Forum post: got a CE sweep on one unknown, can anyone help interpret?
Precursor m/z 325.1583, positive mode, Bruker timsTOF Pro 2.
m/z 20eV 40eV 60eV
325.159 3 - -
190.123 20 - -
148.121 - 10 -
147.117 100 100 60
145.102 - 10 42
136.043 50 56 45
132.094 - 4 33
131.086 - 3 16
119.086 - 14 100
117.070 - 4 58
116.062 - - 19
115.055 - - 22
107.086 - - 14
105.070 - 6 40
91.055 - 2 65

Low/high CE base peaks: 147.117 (C11H15+) / 119.086 (C9H11+).
In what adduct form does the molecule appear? [M+H]+. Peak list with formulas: 190.123 C12H16NO+; 147.117 C11H15+; 145.102 C11H13+; 136.043 C4H10NO2S+; 132.094 C10H12+; 131.086 C10H11+; 119.086 C9H11+; 117.070 C9H9+. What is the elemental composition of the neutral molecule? C16H24N2O3S. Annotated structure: Cc1cc(C)c(CCNC(=O)N2CCS(=O)(=O)CC2)c(C)c1.
